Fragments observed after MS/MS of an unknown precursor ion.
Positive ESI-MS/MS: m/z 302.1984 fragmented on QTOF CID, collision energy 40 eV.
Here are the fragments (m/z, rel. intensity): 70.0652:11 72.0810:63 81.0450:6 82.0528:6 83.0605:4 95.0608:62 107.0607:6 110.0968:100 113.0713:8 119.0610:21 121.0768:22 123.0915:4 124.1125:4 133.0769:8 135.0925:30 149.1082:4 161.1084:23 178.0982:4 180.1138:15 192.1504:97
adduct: [M+H]+
formula: C16H23N5O
smiles: CC(c1nc(C2CC2)no1)N(C)CC1CCc2nccn2C1
